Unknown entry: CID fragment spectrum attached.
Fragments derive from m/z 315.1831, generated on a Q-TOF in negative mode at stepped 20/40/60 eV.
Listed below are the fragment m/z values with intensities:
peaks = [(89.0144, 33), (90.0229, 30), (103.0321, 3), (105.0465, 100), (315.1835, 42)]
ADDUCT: [M-H]-
FRAGMENTS: 105.0465 C6H5N2-, 103.0321 C6H3N2-, 90.0229 C5H2N2-, 89.0144 C5HN2-
FORMULA: C17H24N4O2
SMILES: C1(N2CCC(OC)C2)CCCC1NC(=O)c1ccc(C#N)n1C
